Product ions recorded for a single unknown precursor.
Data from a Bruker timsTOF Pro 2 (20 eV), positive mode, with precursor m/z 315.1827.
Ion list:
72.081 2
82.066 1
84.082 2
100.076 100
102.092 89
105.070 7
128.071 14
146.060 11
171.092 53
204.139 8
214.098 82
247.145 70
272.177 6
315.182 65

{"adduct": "[M+H]+", "formula": "C17H22N4O2", "smiles": "CC1CN(C(=O)NCc2cccc(Cn3cccn3)c2)CCO1"}
